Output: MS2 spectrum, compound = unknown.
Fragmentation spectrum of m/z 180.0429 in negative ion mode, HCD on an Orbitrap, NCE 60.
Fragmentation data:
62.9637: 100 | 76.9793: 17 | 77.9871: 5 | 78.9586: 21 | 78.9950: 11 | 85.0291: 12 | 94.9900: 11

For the [M-H]- case the neutral comes to 180.0429 + 1.0073 = 181.0502 Da.
2 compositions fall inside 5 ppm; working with C5H12NO4P (-1.2 ppm; RDBE 1).
My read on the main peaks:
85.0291 C4H5O2-, loss of CH6NO2P
78.9950 CH4O2P-, loss of C4H7NO2
78.9586 O3P-, loss of C5H11NO
76.9793 CH2O2P-, loss of C4H9NO2
62.9637 O2P-, loss of C5H11NO2
Give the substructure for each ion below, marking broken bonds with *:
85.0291 *CCC(*)C(=O)O
78.9950 *P(C)(=O)O
76.9793 *P(C)(=O)O
Where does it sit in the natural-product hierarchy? Amino acids and Peptides / Small peptides / Aminoacids
We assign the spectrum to Phosphinothricin, formula C5H12NO4P, SMILES C(=O)(O)C(N)CCP(C)(=O)O.
